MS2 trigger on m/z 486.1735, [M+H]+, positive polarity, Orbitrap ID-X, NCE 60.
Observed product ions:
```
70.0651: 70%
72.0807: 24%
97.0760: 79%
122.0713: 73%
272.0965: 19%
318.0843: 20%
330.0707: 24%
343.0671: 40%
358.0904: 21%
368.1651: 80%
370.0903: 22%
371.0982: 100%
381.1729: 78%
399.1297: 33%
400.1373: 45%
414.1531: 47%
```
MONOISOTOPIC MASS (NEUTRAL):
485.1668
Ion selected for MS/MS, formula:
C22H28N7O2S2+
Main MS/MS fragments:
414.1531 C19H24N7S2+; 368.1651 C18H22N7S+; 70.0651 C4H8N+
Calculated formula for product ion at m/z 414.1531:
C19H24N7S2+
Name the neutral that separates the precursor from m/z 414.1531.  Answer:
C3H4O2
Fingerprint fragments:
70.0651 = pyrrolinium (proline/pyrrolidine immonium)
Best-fit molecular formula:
C22H27N7O2S2
Unsaturation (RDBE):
13
Substructures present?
ester; aniline nitrogen; thioether; benzene ring; pyrrolidine; thiazole
Any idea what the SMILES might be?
O=C(CSc1nc2ccc(Nc3nc(N4CCCC4)nc(N4CCCC4)n3)cc2s1)OCC
